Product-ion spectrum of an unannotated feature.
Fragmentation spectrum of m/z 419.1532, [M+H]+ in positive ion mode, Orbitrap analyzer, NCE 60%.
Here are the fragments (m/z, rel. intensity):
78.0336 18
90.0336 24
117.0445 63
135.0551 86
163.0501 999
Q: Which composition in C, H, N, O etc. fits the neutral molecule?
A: C23H22N4O2S
Q: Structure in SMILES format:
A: n1c(-c2ccccc2OC)csc1C1CCN(C(=O)c2cn3ccccc3n2)CC1
